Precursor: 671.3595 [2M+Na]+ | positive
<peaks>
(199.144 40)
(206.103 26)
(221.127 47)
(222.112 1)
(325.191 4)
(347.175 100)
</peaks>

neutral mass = 324.1849
formula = C17H25FN2O3
fragments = 347.175 C17H25FN2NaO3+, 221.127 C10H18N2NaO2+, 199.144 C10H19N2O2+
smiles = c1(C)ccc(F)c(OCC(=O)N(C)CC2CC(OC)CN2C)c1
instrument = Bruker timsTOF Pro 2
collision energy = 40 eV
ccs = 246.8
